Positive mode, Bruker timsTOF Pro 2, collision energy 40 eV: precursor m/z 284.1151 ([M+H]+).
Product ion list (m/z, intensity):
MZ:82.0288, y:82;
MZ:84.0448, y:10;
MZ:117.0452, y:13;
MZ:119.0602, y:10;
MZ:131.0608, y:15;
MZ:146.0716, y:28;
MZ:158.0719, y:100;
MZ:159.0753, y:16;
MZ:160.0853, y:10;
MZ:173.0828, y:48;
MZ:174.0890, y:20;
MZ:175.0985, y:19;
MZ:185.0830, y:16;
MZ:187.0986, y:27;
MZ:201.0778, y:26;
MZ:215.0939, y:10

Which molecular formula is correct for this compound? C14H13N5O2. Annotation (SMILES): Cc1cc(C(=O)Nc2cccc(-c3ncn(C)n3)c2)on1.
